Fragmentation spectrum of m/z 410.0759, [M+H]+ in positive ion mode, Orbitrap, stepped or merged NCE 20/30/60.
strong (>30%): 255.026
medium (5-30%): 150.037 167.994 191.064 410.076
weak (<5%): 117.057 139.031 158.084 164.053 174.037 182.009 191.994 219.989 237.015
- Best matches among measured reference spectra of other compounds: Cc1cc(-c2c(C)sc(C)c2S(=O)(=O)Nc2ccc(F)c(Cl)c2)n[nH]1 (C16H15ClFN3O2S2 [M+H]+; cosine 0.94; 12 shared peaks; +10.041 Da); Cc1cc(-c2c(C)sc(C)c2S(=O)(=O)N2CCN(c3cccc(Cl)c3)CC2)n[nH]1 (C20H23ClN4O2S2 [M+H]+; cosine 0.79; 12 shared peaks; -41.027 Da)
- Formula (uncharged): C18H20ClN3O2S2
- What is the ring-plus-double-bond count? 10
- Substructures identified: sulfonamide, benzene ring, thiophene, pyrazole, aryl chloride
- Deduced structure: Cc1cc(-c2c(C)sc(C)c2S(=O)(=O)NCCc2ccc(Cl)cc2)n[nH]1
- What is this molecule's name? N-[2-(4-CHLOROPHENYL)ETHYL]-2,5-DIMETHYL-4-(3-METHYL-1H-PYRAZOL-5-YL)THIOPHENE-3-SULFONAMIDE
